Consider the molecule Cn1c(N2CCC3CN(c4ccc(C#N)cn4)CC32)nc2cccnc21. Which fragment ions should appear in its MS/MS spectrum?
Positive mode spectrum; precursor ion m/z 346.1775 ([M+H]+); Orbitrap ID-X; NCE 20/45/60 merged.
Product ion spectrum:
67.054(3) [C5H7+] 79.054(9) [C6H7+] 120.055(6) [C6H6N3+] 132.056(6) [C7H6N3+] 134.071(2) [C7H8N3+] 148.074(3) [C7H8N4+] 149.082(5) [C7H9N4+] 161.082(12) [C8H9N4+] 170.071(13) [C10H8N3+] 172.087(4) [C10H10N3+] 198.103(49) [C12H12N3+] 227.129(12) [C13H15N4+] 346.178(100) [C19H20N7+]
